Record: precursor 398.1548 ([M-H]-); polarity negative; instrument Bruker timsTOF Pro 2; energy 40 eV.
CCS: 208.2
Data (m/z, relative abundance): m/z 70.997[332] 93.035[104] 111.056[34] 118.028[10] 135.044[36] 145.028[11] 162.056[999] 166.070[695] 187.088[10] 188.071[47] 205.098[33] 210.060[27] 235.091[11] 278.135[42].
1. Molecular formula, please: C21H25N3O3S
2. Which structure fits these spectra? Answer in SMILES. Cc1nc(C2CCCC2)sc1C(=O)N1CCN(C(=O)c2ccccc2O)CC1
